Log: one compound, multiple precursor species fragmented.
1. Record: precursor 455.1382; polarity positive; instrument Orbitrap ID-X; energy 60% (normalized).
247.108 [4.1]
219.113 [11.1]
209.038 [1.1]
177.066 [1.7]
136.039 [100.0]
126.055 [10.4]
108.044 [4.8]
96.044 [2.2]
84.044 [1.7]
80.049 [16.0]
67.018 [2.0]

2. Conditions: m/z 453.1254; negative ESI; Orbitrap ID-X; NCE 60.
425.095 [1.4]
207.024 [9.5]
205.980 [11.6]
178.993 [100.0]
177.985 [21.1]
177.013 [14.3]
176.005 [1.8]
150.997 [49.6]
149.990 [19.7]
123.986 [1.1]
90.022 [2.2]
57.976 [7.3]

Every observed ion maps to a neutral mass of 454.1309 from 455.1382 as [M+H]+, 454.1327 from 453.1254 as [M-H]-.
Identify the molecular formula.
C22H22N4O5S
Which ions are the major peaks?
from the [M+H]+ precursor, 247.108 C13H15N2O3+; 219.113 C12H15N2O2+; 136.039 C7H6NO2+; 108.044 C6H6NO+; 80.049 C5H6N+
Elucidated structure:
Cn1ccc(C(=O)N2CCCCC2C(=O)Nc2nc3cc4c(cc3s2)OCCO4)cc1=O
